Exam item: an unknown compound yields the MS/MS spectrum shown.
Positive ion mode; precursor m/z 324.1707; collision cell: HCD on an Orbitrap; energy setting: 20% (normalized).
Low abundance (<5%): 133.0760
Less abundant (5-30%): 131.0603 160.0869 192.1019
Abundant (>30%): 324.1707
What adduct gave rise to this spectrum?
[M+H]+
Calculate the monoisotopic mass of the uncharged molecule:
323.1634
The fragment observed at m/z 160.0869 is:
C9H10N3+
m/z 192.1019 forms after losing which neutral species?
C8H8N2
Which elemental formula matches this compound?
C19H21N3O2
Can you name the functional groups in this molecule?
methoxy; tertiary amine; benzene ring; pyridine; imidazole
Top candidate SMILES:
COc1cc2c(cc1OC)CN(Cc1cn3ccccc3n1)CC2
Proposed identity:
2-({imidazo[1,2-a]pyridin-2-yl}methyl)-6,7-dimethoxy-1,2,3,4-tetrahydroisoquinoline
